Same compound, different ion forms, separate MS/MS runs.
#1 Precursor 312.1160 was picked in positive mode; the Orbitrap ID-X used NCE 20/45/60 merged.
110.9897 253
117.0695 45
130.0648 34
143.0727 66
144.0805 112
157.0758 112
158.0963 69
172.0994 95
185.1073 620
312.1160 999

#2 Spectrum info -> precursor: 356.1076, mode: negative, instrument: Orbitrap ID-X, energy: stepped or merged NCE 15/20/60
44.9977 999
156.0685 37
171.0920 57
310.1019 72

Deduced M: 311.1087 from 312.1160 as [M+H]+, 311.1094 from 356.1076 as [M+HCOO]-.
Question: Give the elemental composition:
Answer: C17H17N3OS
Question: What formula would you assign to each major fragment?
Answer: from the [M+HCOO]- precursor, 310.1019 C17H16N3OS-; 171.0920 C11H11N2-
Question: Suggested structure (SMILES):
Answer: Cn1nccc1-c1ccc(CCNC(=O)c2ccsc2)cc1
Question: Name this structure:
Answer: N-{2-[4-(1-methyl-1H-pyrazol-5-yl)phenyl]ethyl}thiophene-3-carboxamide
